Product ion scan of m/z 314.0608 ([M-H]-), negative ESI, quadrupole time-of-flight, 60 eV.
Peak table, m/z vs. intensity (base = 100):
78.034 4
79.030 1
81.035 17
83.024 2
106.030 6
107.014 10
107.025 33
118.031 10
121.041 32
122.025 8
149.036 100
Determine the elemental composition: C15H13N3O3S
Propose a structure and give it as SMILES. COc1ccc(-c2nsc(NC(=O)c3ccoc3C)n2)cc1
